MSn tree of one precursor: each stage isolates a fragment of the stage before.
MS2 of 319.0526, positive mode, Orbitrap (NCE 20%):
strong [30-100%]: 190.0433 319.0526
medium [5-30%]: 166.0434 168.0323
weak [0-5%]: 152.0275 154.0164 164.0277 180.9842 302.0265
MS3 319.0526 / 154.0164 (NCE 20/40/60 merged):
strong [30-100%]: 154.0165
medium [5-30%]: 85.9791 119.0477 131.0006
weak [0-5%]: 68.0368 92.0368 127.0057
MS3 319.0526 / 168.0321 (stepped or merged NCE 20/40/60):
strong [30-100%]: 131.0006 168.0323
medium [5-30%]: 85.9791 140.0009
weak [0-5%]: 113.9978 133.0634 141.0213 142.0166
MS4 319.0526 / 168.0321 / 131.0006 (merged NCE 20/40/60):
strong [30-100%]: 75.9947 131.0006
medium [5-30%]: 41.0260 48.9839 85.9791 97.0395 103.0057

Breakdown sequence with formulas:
C13H12ClN6S+, minus C7H7N3S gives C6H5ClN3+
C13H12ClN6S+, minus C6H5N3S gives C7H7ClN3+
What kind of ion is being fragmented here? [M+H]+
Molecular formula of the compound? C13H11ClN6S
What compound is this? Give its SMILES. Clc1cnc(NC2CN(c3ncnc4ccsc34)C2)nc1
